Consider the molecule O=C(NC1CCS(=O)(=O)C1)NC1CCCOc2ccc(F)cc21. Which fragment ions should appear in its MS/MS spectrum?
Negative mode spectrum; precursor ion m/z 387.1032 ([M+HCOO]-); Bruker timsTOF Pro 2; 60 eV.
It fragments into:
{"mz_array": [63.963, 78.986, 79.984, 111.025, 136.021, 138.035, 163.055, 178.033, 180.080],
 "intensity_array": [0.77, 1.00, 0.05, 0.94, 0.13, 0.39, 0.03, 0.02, 0.04]}
CCS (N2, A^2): 189.4
